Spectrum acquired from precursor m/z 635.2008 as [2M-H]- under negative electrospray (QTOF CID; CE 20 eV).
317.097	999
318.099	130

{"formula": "C16H18N2O3S"}
